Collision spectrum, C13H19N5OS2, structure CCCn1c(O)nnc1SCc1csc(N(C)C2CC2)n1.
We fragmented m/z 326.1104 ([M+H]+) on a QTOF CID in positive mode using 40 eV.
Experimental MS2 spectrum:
**5-30%** 70.996 73.011 85.011 93.057 94.066 95.061 [C5H7N2+] 140.053 151.033 [C7H7N2S+] 169.066
**30-100%** 68.050 [C4H6N+] 70.066 [C4H8N+] 100.022 [C4H6NS+] 112.022 [C5H6NS+] 126.038 133.077 134.084 136.022 [C7H6NS+] 138.038 [C7H8NS+] 152.041 [C7H8N2S+] 167.064 [C8H11N2S+]
